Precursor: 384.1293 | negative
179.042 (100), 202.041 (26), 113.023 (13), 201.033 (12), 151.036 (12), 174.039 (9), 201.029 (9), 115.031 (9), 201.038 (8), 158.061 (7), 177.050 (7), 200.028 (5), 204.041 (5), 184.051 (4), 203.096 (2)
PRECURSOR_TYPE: [M+Cl]-. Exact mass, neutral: 349.1602. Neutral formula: C18H21F2N3O2. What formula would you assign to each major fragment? 184.051 C10H6N3O-, 179.042 C9H5F2N2-, 113.023 C6H3F2-. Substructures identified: amide; benzene ring; pyrazole; aryl fluoride. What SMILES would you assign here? N(C(=O)c1c[nH]nc1-c1c(F)cccc1F)C1CC(C)(C)OC1(C)C. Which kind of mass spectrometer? Bruker timsTOF Pro 2. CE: 60 eV. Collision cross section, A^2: 193.3.
